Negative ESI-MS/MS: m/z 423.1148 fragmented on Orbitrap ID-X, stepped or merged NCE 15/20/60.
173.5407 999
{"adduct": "[M+Cl]-", "candidate_formulas": "C20H24N2O4S (-0.7 ppm), C14H25N6O3PS (+1.9 ppm), C13H24N8O2S2 (-2.5 ppm); 67 CHNOPSFCl formulas within 5 ppm", "formula": "C20H24N2O4S", "precursor_ion": "C20H24ClN2O4S-"}
